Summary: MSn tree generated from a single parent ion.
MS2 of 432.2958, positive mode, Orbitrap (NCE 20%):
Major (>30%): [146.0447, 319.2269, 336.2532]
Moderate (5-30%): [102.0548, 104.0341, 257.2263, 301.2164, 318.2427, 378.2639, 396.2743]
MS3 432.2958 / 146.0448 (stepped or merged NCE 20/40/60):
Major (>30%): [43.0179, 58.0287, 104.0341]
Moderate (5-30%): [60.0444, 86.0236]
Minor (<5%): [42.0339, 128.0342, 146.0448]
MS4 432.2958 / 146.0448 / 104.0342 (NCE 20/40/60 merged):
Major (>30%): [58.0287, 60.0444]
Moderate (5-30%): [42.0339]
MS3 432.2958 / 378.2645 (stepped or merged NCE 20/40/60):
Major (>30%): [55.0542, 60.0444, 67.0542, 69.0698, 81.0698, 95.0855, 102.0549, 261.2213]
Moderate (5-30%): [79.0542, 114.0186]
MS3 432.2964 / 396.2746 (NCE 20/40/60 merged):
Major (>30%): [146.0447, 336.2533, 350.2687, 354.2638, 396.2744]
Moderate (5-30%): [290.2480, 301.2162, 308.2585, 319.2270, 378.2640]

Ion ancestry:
C22H42NO7+, minus C17H34O3 gives C5H8NO4+, minus C2H2O gives C3H6NO3+
C22H42NO7+, minus H6O3 gives C22H36NO4+
C22H42NO7+, minus H4O2 gives C22H38NO5+
Adduct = [M+H]+
Formula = C22H41NO7
Name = Fumifungin
Smiles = CCCCCCC(O)CCCCCCC=CC(O)C(OC(C)=O)C(O)C(N)C(=O)O
